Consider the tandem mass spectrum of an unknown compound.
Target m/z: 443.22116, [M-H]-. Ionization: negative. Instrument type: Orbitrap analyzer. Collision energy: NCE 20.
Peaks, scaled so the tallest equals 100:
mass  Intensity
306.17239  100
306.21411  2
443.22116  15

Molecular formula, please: C25H28N6O2. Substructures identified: amide; benzene ring; pyridine; piperidine. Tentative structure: Cc1noc(C)c1CC(=O)N1CCCC2(C1)Nc1cccnc1N=C2NCc1ccccc1.
